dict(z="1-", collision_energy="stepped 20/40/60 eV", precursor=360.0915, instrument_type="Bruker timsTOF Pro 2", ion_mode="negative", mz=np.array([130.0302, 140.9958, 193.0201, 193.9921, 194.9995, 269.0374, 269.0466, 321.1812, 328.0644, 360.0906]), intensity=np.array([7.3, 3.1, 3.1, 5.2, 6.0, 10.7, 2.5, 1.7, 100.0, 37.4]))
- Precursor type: [M-H]-
- Which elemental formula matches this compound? C18H19NO5S
- Annotated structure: COC(=O)C(Cc1ccccc1)NC(=O)c1cccc(S(C)(=O)=O)c1
